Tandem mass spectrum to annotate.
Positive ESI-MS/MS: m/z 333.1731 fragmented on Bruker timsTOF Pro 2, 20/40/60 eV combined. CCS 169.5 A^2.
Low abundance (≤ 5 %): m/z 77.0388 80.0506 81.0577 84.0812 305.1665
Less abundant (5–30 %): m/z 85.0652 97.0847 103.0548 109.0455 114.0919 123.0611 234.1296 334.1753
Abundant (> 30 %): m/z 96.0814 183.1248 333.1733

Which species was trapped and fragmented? [M+H]+. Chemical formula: C17H21FN4O2. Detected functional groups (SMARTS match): amide, alcohol, benzene ring, piperidine, aryl fluoride. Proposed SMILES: n1ccn(CC2(O)CCCN(C(=O)CCc3ccc(F)cc3)C2)n1.
